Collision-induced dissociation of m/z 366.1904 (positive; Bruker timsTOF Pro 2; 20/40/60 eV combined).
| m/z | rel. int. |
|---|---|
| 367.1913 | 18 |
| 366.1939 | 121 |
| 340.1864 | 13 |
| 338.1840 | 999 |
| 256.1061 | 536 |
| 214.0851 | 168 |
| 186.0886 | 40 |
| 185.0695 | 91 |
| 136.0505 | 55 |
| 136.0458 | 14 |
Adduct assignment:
[M+Na]+
Neutral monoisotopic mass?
343.2008
Candidate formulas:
C9H27FN9O2P (+0.7 ppm), C18H25N5O2 (+1.0 ppm), C14H30FNO7 (+1.6 ppm), C11H30FN7S2 (+6.9 ppm), C14H31ClFN3O3 (-7.6 ppm); 28 CHNOPSFCl formulas within 10 ppm
Formula:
C18H25N5O2
For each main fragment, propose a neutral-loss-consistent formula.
338.1840 C18H25N3NaO2+; 256.1061 C12H15N3NaO2+; 186.0886 C10H13NNaO+; 185.0695 C9H10N2NaO+; 136.0505 C6H6N3O+
double_bond_equivalents:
9
Top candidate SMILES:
C#CCCC1(CCC(=O)NC(C)c2nc(C3CCCCC3)no2)N=N1
Library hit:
3-[3-(but-3-yn-1-yl)-3H-diazirin-3-yl]-N-[1-(3-cyclohexyl-1,2,4-oxadiazol-5-yl)ethyl]propanamide
